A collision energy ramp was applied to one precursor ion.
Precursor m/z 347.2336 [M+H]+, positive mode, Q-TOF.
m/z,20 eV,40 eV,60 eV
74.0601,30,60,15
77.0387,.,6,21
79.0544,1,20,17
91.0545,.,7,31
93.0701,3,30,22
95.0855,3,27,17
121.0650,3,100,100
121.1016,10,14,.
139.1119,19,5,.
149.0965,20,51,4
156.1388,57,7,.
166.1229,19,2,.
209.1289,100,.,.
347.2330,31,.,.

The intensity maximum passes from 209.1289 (C11H17N2O2+) at low energy to 121.0650 (C8H9O+) at high energy.
{"fragments": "209.1289 C11H17N2O2+, 166.1229 C10H16NO+, 156.1388 C9H18NO+, 149.0965 C10H13O+, 139.1119 C9H15O+, 121.1016 C9H13+, 121.0650 C8H9O+, 95.0855 C7H11+", "formula": "C20H30N2O3", "smiles": "COc1cccc(CC(C)NC(=O)NC2CCOC3(CCCC3)C2)c1"}
